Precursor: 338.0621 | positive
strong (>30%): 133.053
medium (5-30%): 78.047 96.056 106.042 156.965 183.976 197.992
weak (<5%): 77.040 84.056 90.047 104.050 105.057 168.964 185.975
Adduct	[M+H]+
Formula	C13H16BrN5O
Fragments	197.992 C8H9BrN+; 183.976 C7H7BrN+; 96.056 C4H6N3+
Smiles	c1cc(Br)cc(C(C(N)=O)N(C)Cc2ncnn2C)c1
Instrument	Bruker timsTOF Pro 2
Collision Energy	60 eV
Ccs	166.7
